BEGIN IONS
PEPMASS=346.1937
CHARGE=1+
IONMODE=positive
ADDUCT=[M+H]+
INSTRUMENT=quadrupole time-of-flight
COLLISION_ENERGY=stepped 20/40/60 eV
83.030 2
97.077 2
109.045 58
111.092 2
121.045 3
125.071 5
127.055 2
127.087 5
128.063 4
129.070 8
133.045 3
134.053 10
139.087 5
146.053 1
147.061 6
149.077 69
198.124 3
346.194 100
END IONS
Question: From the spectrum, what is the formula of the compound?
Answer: C19H24FN3O2
Question: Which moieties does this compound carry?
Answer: amide; benzene ring; pyrazole; aryl fluoride
Question: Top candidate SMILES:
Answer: O=C(COc1c(C)nn(C)c1C)N(C)C(c1ccc(F)cc1)C1CC1
Question: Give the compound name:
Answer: N-[cyclopropyl(4-fluorophenyl)methyl]-N-methyl-2-[(1,3,5-trimethyl-1H-pyrazol-4-yl)oxy]acetamide
